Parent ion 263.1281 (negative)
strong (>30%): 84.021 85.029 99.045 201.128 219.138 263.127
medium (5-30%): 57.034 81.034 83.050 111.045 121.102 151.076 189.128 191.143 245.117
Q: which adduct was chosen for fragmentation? [M-H]-. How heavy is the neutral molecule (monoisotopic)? 264.1362. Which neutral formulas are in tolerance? C9H21N4O3P (+0.9 ppm), C13H22F2OS (-2.1 ppm), C8H17FN6O3 (+2.9 ppm), C15H20O4 (-3.0 ppm); 6 CHNOPSFCl formulas within 5 ppm. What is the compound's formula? C15H20O4. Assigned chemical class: Prenol lipids / Terpene lactones. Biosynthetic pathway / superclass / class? Terpenoids / Sesquiterpenoids. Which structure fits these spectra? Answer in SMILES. C=C1C(=O)OC2C=C(C)CCC=C(CO)CC(O)C12. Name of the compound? (6Z,10E)-4-hydroxy-6-(hydroxymethyl)-10-methyl-3-methylidene-3a,4,5,8,9,11a-hexahydrocyclodeca[b]furan-2-one. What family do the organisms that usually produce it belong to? Asteraceae. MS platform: Orbitrap ID-X. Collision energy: stepped or merged NCE 20/30/60.
